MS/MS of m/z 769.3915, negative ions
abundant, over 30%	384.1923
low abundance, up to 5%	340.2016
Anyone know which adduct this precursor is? [2M-H]-
Suggest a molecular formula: C21H27N3O4
Write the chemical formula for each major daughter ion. 384.1923 C21H26N3O4-
Please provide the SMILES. Cc1nn(-c2ccc(C(=O)NC(C)C3CCOC3)cc2)c(C)c1CCC(=O)O
Chemical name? 3-[3,5-dimethyl-1-(4-{[1-(oxolan-3-yl)ethyl]carbamoyl}phenyl)-1H-pyrazol-4-yl]propanoic acid
Instrument: Bruker timsTOF Pro 2
Collision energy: 40 eV
CCS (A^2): 270.7
